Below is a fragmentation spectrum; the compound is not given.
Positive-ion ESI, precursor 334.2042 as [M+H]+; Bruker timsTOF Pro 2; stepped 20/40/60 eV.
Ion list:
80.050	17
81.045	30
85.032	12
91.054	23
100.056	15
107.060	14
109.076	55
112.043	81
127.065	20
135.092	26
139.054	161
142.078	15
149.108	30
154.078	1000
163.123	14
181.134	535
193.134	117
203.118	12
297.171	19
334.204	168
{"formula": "C17H24FN5O", "smiles": "CCc1ncnc(NCC2CCCOC2c2cnn(CC)c2)c1F", "name": "6-ethyl-N-{[(2R,3S)-2-(1-ethyl-1H-pyrazol-4-yl)oxan-3-yl]methyl}-5-fluoropyrimidin-4-amine"}
